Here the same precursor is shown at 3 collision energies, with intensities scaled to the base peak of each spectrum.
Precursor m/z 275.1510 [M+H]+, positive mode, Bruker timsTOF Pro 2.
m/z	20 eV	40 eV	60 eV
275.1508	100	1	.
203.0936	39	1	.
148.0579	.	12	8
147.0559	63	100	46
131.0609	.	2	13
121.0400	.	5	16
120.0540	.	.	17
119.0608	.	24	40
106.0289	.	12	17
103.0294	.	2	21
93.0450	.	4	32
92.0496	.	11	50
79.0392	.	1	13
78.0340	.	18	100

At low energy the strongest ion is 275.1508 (C14H19N4O2+), but at high energy 78.0340 (C5H4N+) outgrows it.
{"fragments": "203.0936 C10H11N4O+; 147.0559 C8H7N2O+; 131.0609 C8H7N2+; 120.0540 C6H6N3+; 119.0608 C7H7N2+; 103.0294 C6H3N2+; 93.0450 C5H5N2+; 78.0340 C5H4N+", "formula": "C14H18N4O2", "smiles": "CCC1CN(c2ncccc2-c2nc(C)no2)CCO1"}
